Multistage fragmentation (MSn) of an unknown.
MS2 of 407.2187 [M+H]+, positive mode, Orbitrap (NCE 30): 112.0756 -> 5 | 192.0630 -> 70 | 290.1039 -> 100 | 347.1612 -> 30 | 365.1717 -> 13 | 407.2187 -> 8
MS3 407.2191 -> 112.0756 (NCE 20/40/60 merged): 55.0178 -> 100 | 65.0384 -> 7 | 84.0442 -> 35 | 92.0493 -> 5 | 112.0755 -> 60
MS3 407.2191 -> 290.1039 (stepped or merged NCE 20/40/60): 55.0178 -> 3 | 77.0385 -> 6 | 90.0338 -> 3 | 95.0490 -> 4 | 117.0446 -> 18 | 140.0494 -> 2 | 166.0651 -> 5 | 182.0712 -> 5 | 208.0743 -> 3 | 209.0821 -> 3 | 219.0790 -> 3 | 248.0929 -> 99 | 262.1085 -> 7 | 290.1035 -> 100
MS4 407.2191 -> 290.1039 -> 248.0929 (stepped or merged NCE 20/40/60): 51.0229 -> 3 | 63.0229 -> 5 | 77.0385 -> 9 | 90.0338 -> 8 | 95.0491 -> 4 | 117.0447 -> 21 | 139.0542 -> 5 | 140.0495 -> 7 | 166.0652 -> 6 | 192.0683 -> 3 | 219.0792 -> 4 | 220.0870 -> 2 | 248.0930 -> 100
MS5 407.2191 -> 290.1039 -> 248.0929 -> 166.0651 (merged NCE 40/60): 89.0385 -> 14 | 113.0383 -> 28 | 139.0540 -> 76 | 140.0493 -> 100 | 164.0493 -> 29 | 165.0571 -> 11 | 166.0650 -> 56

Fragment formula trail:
C22H27N6O2+ -(C16H17N5O)-> C6H10NO+
C22H27N6O2+ -(C6H15NO)-> C16H12N5O+ -(C2H2O)-> C14H10N5+
Q: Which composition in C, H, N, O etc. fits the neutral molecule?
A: C22H26N6O2
Q: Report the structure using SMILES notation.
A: CC(C)OCCCNC(=O)CCc1nnc2c3cc(-c4ccccc4)nn3ccn12
